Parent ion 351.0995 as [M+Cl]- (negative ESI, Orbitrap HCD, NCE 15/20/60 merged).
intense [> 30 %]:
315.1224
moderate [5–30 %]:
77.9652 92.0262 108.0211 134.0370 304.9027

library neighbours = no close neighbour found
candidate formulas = C13H20F4O4 (+1.0 ppm), C18H20O5 (-3.1 ppm), C10H22ClFN4O4 (-4.0 ppm), C9H22F2N6S2 (-4.6 ppm), C22H20S (+4.8 ppm); 22 CHNOPSFCl formulas within 5 ppm
formula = C18H20O5
precursor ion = C18H20ClO5-
fragments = 315.1224 C18H19O5-, 134.0370 C8H6O2-, 92.0262 C6H4O-
rdbe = 9
class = Linear 1,3-diarylpropanoids / Chalcones and dihydrochalcones
groups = ketone; phenol; methoxy; benzene ring
smiles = COc1cc(OC)c(CCC(=O)c2ccc(O)cc2)c(OC)c1
name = Loureirin B
reported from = Garcinia dulcis
